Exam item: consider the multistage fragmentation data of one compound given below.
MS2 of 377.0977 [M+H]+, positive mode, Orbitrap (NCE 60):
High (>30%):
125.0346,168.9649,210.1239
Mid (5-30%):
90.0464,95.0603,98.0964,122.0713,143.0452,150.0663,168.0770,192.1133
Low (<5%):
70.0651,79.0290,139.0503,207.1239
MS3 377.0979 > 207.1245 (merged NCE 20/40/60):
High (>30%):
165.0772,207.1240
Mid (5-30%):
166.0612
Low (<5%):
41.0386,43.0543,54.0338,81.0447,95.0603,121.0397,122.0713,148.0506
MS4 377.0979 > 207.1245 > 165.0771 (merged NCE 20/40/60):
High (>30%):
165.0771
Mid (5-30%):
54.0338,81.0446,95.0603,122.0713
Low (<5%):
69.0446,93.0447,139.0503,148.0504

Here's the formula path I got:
C17H22BrN4O+ -(C7H7Br)-> C10H15N4O+ -(C3H6)-> C7H9N4O+
Based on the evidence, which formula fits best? C17H21BrN4O
Best-matching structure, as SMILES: CCCN1CCn2cc(C(=O)NCc3ccc(Br)cc3)nc2C1
Which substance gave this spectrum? N-[(4-BROMOPHENYL)METHYL]-7-PROPYL-5H,6H,7H,8H-IMIDAZO[1,2-A]PYRAZINE-2-CARBOXAMIDE
